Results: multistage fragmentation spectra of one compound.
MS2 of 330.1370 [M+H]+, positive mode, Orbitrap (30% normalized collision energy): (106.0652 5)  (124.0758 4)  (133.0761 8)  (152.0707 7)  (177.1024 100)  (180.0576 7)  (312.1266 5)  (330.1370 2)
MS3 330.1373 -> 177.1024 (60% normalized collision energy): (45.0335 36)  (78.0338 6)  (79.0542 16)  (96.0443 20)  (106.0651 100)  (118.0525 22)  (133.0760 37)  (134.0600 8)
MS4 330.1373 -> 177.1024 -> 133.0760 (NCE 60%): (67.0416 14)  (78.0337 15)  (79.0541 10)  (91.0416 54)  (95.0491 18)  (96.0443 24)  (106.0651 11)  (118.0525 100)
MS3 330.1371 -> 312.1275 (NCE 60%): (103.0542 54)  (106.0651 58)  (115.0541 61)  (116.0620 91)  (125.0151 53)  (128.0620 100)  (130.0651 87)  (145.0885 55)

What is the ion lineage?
C18H21ClN3O+ -(C8H8ClN)-> C10H13N2O+ -(C2H4O)-> C8H9N2+
C18H21ClN3O+ -(H2O)-> C18H19ClN3+
Which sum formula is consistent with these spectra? C18H20ClN3O
Which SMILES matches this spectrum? CCc1cccnc1C(=O)N1CCNCC1c1cccc(Cl)c1
